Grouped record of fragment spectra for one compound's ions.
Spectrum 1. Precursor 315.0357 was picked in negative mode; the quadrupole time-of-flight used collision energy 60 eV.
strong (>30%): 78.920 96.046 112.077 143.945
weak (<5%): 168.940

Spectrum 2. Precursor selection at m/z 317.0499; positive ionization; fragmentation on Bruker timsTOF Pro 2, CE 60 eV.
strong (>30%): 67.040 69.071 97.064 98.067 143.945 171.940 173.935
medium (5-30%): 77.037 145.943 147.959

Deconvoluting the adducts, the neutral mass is 316.0430 from 315.0357 as [M-H]-, 316.0426 from 317.0499 as [M+H]+.
FORMULA: C12H17BrN2O3
FRAGMENTS: from the [M+H]+ precursor, 171.940 C5H3BrNO+; 143.945 C4H3BrN+; 97.064 C6H9O+; 69.071 C5H9+; 67.040 C4H5N+
SMILES: COC(=O)CCC(C)(C)NC(=O)c1cc(Br)c[nH]1
